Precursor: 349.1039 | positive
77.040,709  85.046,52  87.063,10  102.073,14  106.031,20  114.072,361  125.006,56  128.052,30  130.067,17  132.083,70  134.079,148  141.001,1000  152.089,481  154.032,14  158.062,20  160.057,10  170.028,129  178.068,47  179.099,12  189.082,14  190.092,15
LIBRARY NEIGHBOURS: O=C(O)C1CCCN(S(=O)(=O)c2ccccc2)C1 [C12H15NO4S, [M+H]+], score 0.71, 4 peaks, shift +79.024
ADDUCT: [M+H]+
FORMULA: C14H18F2N2O4S
FRAGMENTS: 152.089 C6H12F2NO+; 114.072 C6H9FN+; 77.040 C3H6FO+
SMILES: O=C(CNS(=O)(=O)c1ccccc1)N1CCC(F)(F)C(CO)C1
NAME: N-{2-[4,4-difluoro-3-(hydroxymethyl)piperidin-1-yl]-2-oxoethyl}benzenesulfonamide
INSTRUMENT: Bruker timsTOF Pro 2
COLLISION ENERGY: 40 eV
CCS: 173.4
